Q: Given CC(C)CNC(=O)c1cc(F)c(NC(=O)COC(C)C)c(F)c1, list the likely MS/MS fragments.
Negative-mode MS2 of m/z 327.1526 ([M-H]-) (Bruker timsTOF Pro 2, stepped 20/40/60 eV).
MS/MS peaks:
- > 30 %: 208.0781,235.0894,264.0919,307.1472
- 5–30 %: 136.0200,149.0279,191.0263,327.1527
